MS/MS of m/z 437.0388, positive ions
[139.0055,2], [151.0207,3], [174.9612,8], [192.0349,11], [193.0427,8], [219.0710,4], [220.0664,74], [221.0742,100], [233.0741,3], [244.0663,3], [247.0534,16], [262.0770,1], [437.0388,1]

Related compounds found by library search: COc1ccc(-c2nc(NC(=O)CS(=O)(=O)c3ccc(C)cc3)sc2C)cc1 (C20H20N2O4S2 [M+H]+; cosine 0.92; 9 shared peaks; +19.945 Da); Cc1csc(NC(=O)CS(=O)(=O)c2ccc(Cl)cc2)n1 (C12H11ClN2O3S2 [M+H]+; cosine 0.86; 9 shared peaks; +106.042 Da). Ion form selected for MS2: [M+H]+. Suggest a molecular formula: C19H17ClN2O4S2. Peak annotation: 247.0534 C12H11N2O2S+; 233.0741 C12H13N2OS+; 221.0742 C11H13N2OS+; 220.0664 C11H12N2OS+; 193.0427 C9H9N2OS+; 192.0349 C9H8N2OS+; 174.9612 C6H4ClO2S+. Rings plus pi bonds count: 12. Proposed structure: CCOc1ccc(-c2csc(NC(=O)CS(=O)(=O)c3ccc(Cl)cc3)n2)cc1. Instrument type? Orbitrap ID-X. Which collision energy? NCE 45.
